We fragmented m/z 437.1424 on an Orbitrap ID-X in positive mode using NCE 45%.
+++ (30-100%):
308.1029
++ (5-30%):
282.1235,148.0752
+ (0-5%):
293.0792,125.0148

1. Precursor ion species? [M+H]+
2. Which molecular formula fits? C23H18F2N4O3
3. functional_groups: methoxy, urea, benzene ring, pyrimidine, aryl fluoride
4. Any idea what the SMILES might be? COc1ccc(-n2c(C)nc3ccc(NC(=O)Nc4cc(F)ccc4F)cc3c2=O)cc1
5. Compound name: 1-(2,5-Difluorophenyl)-3-(3-(4-methoxyphenyl)-2-methyl-4-oxo-3,4-dihydroquinazolin-6-yl)urea
